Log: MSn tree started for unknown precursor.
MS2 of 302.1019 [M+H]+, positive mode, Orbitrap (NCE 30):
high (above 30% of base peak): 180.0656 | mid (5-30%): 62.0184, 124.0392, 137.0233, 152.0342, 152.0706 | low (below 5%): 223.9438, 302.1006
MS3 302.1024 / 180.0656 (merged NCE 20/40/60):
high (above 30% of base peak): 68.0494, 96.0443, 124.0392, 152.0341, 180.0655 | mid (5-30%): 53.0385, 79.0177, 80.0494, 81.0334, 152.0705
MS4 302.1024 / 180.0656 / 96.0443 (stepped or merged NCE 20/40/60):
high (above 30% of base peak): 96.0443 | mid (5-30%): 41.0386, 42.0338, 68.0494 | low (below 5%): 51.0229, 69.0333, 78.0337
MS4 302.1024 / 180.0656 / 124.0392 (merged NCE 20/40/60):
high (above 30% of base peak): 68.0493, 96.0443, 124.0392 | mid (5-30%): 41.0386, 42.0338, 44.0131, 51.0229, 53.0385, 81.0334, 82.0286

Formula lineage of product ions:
C16H16NO5+, minus C7H6O2 gives C9H10NO3+, minus C3H4O gives C6H6NO2+
Q: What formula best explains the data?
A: C16H15NO5
Q: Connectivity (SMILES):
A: CCOC(=O)c1ccc(Oc2ccc3c(c2)OCO3)c(N)c1
